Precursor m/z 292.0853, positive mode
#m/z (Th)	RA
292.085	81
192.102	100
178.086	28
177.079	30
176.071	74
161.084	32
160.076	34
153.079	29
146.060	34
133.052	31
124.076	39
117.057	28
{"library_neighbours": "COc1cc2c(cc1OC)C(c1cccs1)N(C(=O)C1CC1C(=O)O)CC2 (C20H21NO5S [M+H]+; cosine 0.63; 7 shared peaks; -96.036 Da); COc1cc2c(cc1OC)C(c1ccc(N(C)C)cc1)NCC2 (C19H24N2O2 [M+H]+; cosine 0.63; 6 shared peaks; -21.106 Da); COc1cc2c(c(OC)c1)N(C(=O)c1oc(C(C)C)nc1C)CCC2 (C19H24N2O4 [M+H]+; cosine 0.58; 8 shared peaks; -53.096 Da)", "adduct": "[M+H]+", "neutral_mass": "291.0777", "formula": "C11H17NO6S", "precursor_ion": "C11H18NO6S+", "name": "3-((3,5-Dimethoxyphenyl)amino)-2-hydroxypropane-1-sulfonic acid", "smiles": "COc1cc(NCC(O)CS(=O)(=O)O)cc(OC)c1", "instrument": "Orbitrap ID-X, MSn scans merged into one pseudo-MS2", "collision_energy": "stepped or merged NCE 20/40/45/60"}
